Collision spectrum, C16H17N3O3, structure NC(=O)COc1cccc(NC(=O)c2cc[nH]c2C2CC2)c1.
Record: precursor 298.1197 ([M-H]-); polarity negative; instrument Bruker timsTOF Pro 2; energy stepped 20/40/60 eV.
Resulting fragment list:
mz,intensity
106.067,95
107.062,92
108.046,37
133.040,41
134.026,13
165.067,26
191.046,67
240.115,3
241.098,8
298.120,100
Collision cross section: 176.3
